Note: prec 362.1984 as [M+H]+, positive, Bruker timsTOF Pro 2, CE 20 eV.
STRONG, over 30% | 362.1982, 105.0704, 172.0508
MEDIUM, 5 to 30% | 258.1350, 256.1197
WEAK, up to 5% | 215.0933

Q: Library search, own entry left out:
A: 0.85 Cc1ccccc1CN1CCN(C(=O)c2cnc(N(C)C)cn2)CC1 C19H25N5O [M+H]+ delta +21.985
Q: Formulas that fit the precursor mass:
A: C21H23N5O (+2.4 ppm), C16H29FN3O3P (-5.4 ppm), C10H29ClFN9S (-7.7 ppm), C13H30ClF2N5S (+9.1 ppm), C21H28FNOS (+9.9 ppm); 41 CHNOPSFCl formulas within 10 ppm
Q: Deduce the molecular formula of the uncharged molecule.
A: C21H23N5O
Q: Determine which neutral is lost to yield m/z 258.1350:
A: C8H8
Q: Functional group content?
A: amide, tertiary amine, benzene ring, piperazine
Q: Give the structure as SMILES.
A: Cc1ccccc1CN1CCN(C(=O)c2ccc(-c3ncn[nH]3)cc2)CC1
